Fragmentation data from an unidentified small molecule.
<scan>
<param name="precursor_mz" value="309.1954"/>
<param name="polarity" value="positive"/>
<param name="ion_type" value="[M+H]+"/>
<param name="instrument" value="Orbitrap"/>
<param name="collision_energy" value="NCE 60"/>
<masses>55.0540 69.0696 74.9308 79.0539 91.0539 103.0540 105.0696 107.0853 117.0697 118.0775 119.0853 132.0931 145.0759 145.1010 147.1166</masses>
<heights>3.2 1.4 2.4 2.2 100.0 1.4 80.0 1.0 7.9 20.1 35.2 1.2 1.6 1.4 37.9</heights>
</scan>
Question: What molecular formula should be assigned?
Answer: C20H24N2O
Question: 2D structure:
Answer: C(C)(CC)c1ccc(Cn2c(C(C)O)nc3ccccc32)cc1
